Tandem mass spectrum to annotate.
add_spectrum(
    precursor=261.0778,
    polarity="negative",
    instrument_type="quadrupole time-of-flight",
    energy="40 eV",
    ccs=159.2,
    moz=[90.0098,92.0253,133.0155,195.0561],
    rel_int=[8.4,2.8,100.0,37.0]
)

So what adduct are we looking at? [M-H]-. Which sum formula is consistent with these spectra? C15H10N4O. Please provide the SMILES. N#Cc1cnn(C(=O)c2ccc3ccccc3c2)c1N.
